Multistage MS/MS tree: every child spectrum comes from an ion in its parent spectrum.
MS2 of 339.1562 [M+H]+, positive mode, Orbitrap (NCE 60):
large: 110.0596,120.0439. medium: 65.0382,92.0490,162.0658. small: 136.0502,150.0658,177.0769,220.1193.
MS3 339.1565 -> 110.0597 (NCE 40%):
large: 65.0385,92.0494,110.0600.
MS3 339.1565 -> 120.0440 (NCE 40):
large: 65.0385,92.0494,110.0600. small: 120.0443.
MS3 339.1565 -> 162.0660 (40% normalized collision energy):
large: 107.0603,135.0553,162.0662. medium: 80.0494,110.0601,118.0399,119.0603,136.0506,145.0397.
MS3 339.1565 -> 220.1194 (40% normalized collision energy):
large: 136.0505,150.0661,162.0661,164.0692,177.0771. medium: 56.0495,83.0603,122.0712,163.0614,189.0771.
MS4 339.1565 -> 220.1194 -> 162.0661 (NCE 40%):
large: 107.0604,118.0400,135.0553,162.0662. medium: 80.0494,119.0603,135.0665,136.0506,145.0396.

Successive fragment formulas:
C17H19N6O2+ -(C11H11N5O)-> C6H8NO+
C17H19N6O2+ -(C10H13N5O)-> C7H6NO+
C17H19N6O2+ -(C9H11N3O)-> C8H8N3O+
C17H19N6O2+ -(C7H5NO)-> C10H14N5O+ -(C2H6N2)-> C8H8N3O+
{"formula": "C17H18N6O2", "smiles": "Cc1noc2ncnc(N3CCN(C(=O)Cc4ccccn4)CC3)c12"}
